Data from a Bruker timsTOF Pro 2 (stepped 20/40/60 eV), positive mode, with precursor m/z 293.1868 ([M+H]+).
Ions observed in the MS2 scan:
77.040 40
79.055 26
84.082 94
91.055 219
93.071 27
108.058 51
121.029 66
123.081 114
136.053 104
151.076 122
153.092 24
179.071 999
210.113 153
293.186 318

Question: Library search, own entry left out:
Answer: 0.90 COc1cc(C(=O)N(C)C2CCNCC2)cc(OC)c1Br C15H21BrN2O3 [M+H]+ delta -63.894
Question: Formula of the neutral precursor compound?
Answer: C16H24N2O3
Question: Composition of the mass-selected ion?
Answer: C16H25N2O3+
Question: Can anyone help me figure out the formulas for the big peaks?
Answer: 210.113 C11H16NO3+; 179.071 C10H11O3+; 91.055 C7H7+
Question: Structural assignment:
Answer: COc1cc(C(=O)N(C)C2CCNCC2)cc(OC)c1C
